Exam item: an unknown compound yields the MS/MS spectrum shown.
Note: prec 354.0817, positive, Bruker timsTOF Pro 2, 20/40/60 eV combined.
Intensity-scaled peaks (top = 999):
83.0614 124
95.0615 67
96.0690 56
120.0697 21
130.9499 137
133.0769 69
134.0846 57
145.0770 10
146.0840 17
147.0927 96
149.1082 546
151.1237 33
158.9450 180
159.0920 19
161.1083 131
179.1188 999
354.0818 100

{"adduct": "[M+H]+", "formula": "C15H20BrN3O2", "smiles": "Cn1ccnc1C(NCc1ccc(Br)o1)C1CCOCC1"}
